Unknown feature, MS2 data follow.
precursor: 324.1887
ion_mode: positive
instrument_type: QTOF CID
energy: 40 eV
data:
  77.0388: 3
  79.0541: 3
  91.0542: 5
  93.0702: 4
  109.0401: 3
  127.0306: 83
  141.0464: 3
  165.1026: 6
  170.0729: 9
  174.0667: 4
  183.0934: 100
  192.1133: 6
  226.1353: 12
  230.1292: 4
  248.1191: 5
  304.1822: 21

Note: [M+H]+ assumed; M = 324.1887 - 1.0073 = 323.1814 Da.
22 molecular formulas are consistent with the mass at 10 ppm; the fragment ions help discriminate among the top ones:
C19H27ClFN -0.6 ppm, 59%
C17H23F2N3O +1.6 ppm, 98%
C15H28F2NO2P -3.6 ppm, 79%
C13H30N3O2PS +5.5 ppm, 79%
C10H26N7O3P -6.3 ppm, 81%
C10H26N7O3P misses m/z 304.1822; C17H23F2N3O gets it as C17H23FN3O+.
The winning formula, C17H23F2N3O, shows a +1.6 ppm deviation and RDBE 7.
Interpreting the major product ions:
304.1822 C17H23FN3O+, loss of hydrogen fluoride (FH)
226.1353 C11H17FN3O+, loss of C6H7F
183.0934 C9H12FN2O+, loss of C8H12FN
165.1026 C9H13N2O+, loss of C8H11F2N
127.0306 C5H4FN2O+, loss of C12H20FN
This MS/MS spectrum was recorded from CC(C)Cn1cc(C(F)F)c(C(=O)N2CC3CC=CCC3C2)n1, which has the formula C17H23F2N3O.
